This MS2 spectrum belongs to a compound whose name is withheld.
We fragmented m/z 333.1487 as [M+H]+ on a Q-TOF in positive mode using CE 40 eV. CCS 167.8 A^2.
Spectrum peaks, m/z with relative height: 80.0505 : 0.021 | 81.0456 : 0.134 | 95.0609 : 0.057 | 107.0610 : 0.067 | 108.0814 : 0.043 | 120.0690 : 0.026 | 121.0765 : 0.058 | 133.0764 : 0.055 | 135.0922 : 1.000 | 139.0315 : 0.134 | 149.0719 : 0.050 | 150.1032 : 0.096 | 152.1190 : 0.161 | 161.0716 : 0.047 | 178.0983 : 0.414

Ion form [M+H]+; neutral M computed as 333.1487 - 1.0073 = 332.1414.
Formula: C17H21ClN4O, +3.1 ppm, RDBE 9 (one of 58 candidates at 10 ppm).
Fragment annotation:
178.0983 C9H12N3O+, loss of C8H10ClN
152.1190 C8H14N3+, loss of C9H8ClNO
150.1032 C8H12N3+, loss of C9H10ClNO
139.0315 C8H8Cl+, loss of C9H14N4O
135.0922 C8H11N2+, loss of C9H11ClN2O
107.0610 C6H7N2+, loss of C11H15ClN2O
81.0456 C4H5N2+, loss of C13H17ClN2O
Annotation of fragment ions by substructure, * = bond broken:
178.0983 *C(=O)N1CCC(c2ccn[nH]2)CC1
152.1190 *N1CCC(c2ccn[nH]2)CC1
150.1032 *N1CCC(c2ccn[nH]2)CC1
139.0315 *Cc1cc(Cl)ccc1C
Compound: Cc1ccc(Cl)cc1CNC(=O)N1CCC(c2ccn[nH]2)CC1; Formula: C17H21ClN4O
